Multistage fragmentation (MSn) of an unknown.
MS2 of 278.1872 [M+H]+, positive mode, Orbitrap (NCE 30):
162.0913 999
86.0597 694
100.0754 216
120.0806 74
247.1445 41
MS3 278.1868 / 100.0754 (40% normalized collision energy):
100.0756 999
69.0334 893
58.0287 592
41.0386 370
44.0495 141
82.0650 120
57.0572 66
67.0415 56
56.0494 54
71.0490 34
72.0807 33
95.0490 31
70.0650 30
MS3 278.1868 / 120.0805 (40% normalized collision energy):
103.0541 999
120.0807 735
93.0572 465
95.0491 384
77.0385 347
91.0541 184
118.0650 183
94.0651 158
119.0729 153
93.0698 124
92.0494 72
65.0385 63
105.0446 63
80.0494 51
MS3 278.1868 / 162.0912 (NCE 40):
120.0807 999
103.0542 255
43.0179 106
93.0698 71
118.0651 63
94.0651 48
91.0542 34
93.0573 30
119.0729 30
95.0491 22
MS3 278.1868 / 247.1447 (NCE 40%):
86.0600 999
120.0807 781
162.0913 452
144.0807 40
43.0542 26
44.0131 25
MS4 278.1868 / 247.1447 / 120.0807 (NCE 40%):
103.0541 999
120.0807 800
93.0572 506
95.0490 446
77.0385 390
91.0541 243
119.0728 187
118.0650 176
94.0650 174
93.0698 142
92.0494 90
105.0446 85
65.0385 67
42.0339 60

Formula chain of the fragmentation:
C15H24N3O2+, minus C10H14N2O gives C5H10NO+
C15H24N3O2+, minus C7H14N2O2 gives C8H10N+
C15H24N3O2+, minus C5H12N2O gives C10H12NO+
C15H24N3O2+, minus CH5N gives C14H19N2O2+, minus C6H9NO2 gives C8H10N+
FORMULA: C15H23N3O2
SMILES: CNCCCC(=O)NC(C)c1cccc(NC(C)=O)c1
